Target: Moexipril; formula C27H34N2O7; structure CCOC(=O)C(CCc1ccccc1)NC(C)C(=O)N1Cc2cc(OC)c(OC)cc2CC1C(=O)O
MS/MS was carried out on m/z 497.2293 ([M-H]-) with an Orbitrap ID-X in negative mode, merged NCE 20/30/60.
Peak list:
73.029 13
91.055 24
130.066 8
161.048 43
162.056 6
174.055 16
175.063 7
176.071 100
186.092 15
188.107 6
191.058 20
218.082 5
233.105 16
236.092 36
248.128 17
292.118 7
303.134 14
379.202 38
407.196 11
497.228 50
